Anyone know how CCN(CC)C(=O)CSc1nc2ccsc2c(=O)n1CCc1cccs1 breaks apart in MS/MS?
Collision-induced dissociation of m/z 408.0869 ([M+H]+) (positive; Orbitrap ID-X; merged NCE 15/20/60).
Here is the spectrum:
m/z	интенсивность
44.9792	2
67.0539	7
95.0488	5
105.0443	2
111.0259	100
334.9976	83
408.0867	6
